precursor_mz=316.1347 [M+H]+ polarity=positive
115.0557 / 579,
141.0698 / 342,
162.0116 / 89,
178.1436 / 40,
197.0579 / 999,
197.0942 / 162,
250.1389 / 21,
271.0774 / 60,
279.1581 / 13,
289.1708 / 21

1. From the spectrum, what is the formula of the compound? C18H18FNO3
2. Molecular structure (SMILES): O=C(c1ccc(Oc2ccccc2)cc1)N1CC(F)CC1CO
3. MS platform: Bruker timsTOF Pro 2
4. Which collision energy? stepped 20/40/60 eV
5. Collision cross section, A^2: 257.6
